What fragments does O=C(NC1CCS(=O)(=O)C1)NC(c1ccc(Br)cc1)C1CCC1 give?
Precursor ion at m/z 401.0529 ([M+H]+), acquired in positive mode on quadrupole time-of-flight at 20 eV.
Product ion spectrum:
136.043 (23, C4H10NO2S+), 144.094 (2, C11H12+), 168.965 (14, C7H6Br+), 223.012 (100, C11H12Br+)
CCS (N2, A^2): 187.8
